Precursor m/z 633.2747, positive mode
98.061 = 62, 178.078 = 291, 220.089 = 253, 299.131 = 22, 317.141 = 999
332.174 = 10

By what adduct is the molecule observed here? [2M+H]+. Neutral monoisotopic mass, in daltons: 316.1336. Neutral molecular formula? C16H17FN4O2. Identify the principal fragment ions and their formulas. 317.141 C16H18FN4O2+; 98.061 C5H8NO+. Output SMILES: O=C(CC1CCCC(=O)N1)Nc1cnn(-c2ccccc2F)c1. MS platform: Bruker timsTOF Pro 2. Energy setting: 40 eV. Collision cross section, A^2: 291.4.
